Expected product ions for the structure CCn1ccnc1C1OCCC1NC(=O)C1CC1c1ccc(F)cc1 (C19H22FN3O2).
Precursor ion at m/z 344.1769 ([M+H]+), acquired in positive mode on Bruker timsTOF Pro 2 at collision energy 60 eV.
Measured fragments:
{[109.0449 26] "C7H6F+"; [109.0763 15] "C6H9N2+"; [115.0545 53] "C9H7+"; [125.0388 20] "C10H5+"; [133.0450 26] "C9H6F+"; [135.0606 40] "C9H8F+"; [137.1075 17] "C8H13N2+"; [145.0450 100] "C10H6F+"; [152.1185 11] "C8H14N3+"; [162.1027 11] "C9H12N3+"; [164.1186 17] "C9H14N3+"; [173.0510 12]}
CCS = 188.8
